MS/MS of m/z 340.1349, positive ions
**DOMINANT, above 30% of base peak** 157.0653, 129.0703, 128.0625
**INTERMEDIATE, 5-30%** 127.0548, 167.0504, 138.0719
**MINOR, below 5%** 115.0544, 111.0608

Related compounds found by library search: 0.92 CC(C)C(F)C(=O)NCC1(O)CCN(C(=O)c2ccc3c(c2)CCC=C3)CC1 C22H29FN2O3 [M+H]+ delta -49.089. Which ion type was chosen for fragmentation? [M+H]+. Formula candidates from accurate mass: C11H20F2N5O3P (+1.3 ppm), C14H26ClNO4S (+1.5 ppm), C20H18FNO3 (+1.6 ppm), C14H23ClFNO5 (+8.1 ppm); 57 CHNOPSFCl formulas within 10 ppm. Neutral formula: C20H18FNO3. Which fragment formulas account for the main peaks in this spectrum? 157.0653 C11H9O+; 129.0703 C10H9+; 128.0625 C10H8+. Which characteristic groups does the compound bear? carboxylic acid, amide, benzene ring, aryl fluoride. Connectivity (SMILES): N(C(=O)C1C2Cc3ccccc3C21)C(C(=O)O)c1ccc(F)c(C)c1. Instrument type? Bruker timsTOF Pro 2. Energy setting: 20/40/60 eV combined. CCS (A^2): 185.3.
